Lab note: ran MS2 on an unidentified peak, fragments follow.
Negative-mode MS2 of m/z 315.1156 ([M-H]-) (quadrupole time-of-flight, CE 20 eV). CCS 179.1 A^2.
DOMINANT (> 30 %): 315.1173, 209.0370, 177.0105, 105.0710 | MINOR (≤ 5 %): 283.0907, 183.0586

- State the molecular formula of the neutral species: C17H17FN2O3
- Structure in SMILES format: COC(=O)Nc1cc(NC(=O)Cc2ccccc2C)ccc1F
